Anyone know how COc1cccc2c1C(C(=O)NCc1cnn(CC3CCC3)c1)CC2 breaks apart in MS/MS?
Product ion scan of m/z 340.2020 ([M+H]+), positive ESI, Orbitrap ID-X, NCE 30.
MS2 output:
147.0799 100 C10H11O+
149.1069 73 C9H13N2+
137.1068 55 C8H13N2+
81.0443 36 C4H5N2+
176.1067 17 C11H14NO+
69.0443 13 C3H5N2+
192.1015 8 C11H14NO2+
91.0537 7 C7H7+
